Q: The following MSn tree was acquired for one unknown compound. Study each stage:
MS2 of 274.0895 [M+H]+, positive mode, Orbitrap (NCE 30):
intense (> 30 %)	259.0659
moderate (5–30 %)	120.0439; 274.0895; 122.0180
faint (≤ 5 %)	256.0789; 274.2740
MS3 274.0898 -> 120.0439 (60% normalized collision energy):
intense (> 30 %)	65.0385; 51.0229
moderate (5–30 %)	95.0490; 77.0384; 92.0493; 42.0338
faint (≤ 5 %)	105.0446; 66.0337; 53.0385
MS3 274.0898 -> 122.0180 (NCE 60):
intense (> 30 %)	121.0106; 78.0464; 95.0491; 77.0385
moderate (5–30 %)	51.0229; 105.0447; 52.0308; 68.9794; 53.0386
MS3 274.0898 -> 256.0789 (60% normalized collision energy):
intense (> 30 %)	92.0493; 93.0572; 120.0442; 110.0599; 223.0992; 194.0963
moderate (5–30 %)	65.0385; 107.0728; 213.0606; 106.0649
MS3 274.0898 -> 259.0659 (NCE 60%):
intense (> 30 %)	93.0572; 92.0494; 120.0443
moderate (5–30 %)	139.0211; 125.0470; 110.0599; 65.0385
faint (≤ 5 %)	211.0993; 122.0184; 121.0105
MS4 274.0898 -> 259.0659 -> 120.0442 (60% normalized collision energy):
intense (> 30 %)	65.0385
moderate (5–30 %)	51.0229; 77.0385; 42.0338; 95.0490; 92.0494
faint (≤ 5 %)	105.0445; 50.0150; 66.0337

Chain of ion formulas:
C15H16NO2S+ -(C8H10OS)-> C7H6NO+
C15H16NO2S+ -(C8H10NO2)-> C7H6S+
C15H16NO2S+ -(H2O)-> C15H14NOS+
C15H16NO2S+ -(CH3)-> C14H13NO2S+ -(C7H7OS)-> C7H6NO+
Neutral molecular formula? C15H15NO2S. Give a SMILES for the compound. Cc1ccc(C(=O)Cc2ccc([S+](C)[O-])cc2)cn1.
